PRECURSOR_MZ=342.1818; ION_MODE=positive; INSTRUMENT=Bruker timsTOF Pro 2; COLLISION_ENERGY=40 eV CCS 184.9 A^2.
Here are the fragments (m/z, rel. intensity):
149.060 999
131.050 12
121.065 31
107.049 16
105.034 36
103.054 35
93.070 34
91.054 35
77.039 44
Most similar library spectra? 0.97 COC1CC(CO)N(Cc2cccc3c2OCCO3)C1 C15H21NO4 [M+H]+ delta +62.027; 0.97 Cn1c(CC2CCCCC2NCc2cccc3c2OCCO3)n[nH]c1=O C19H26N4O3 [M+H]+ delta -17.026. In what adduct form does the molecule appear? [M+H]+. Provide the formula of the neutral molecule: C19H23N3O3. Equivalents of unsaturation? 10. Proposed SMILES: Cc1nn(Cc2cccc3c2OCCO3)c(C)c1C1CCCC(=O)N1.
